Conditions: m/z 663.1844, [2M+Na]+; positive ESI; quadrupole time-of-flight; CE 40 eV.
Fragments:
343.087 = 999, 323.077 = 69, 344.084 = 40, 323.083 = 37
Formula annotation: C16H14F2N2O3
Precursor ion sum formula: C32H28F4N4NaO6+
